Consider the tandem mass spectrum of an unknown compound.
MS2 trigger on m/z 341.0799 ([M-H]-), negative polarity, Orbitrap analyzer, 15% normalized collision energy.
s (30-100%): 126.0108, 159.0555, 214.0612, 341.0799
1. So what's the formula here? C17H15ClN4O2
2. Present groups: urea; benzene ring; aryl chloride
3. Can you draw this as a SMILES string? Cn1nc(CNC(=O)Nc2ccccc2Cl)c2ccccc2c1=O
